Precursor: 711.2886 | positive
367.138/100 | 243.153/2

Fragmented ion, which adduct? [2M+Na]+
From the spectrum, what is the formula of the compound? C17H20N4O4
Instrument: Bruker timsTOF Pro 2
Which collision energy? 20 eV
CCS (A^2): 276.2
